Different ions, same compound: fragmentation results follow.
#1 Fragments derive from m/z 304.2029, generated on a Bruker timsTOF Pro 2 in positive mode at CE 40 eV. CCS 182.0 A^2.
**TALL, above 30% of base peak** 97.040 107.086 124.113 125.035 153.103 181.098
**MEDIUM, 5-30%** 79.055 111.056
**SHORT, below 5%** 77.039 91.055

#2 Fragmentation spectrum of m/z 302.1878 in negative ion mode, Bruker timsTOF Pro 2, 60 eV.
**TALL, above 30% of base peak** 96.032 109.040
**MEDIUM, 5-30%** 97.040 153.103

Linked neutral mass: 303.1956 from 304.2029 as [M+H]+, 303.1951 from 302.1878 as [M-H]-
Question: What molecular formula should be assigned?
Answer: C17H25N3O2
Question: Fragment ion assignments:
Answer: from the [M-H]- precursor, 153.103 C8H13N2O-, 109.040 C5H5N2O-, 97.040 C4H5N2O-, 96.032 C4H4N2O-
Question: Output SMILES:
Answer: CC(C)Cn1[nH]c(CC(=O)NC2C3C4CCC(C4)C23)cc1=O
